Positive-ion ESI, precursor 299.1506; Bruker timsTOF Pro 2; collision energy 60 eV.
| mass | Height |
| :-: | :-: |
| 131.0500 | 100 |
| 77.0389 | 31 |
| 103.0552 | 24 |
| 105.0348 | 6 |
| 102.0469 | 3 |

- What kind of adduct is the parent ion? [M+H]+
- Anyone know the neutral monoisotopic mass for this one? 298.1430
- What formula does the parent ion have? C16H19N4O2+
- Key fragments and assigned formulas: 131.0500 C9H7O+, 103.0552 C8H7+, 77.0389 C6H5+
- m/z 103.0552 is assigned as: C8H7+
- Identify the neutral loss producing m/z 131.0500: C7H12N4O
- Indicative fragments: 77.0389 = phenyl
- Give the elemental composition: C16H18N4O2
- Equivalents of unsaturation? 10
- Moieties: tertiary amine, benzene ring, morpholine, furan
- What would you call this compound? 4-[(1-benzofuran-2-yl)methyl]-2-(4-methyl-4H-1,2,4-triazol-3-yl)morpholine
- Write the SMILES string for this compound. Cn1cnnc1C1CN(Cc2cc3ccccc3o2)CCO1
